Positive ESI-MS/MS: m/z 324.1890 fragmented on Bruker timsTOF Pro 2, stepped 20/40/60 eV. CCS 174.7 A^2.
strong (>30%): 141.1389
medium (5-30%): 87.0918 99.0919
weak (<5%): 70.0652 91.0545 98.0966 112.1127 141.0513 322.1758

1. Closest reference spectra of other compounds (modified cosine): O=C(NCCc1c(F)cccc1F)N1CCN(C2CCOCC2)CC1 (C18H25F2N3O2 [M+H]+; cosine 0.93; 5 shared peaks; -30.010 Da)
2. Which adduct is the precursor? [M+H]+
3. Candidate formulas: C17H23F2N3O (+2.5 ppm), C16H28ClF2NO (-3.2 ppm), C12H23F6N3 (+6.5 ppm), C10H20F3N9 (+7.3 ppm), C12H26FN5O2S (+8.0 ppm); 21 CHNOPSFCl formulas within 10 ppm
4. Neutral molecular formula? C17H23F2N3O
5. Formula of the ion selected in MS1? C17H24F2N3O+
6. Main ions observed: 141.1389 C8H17N2+, 99.0919 C5H11N2+, 91.0545 C7H7+, 87.0918 C4H11N2+
7. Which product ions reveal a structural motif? 91.0545 = benzyl/tropylium
8. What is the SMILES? FC(F)C(NC(=O)N1CCN(C2CCC2)CC1)c1ccccc1
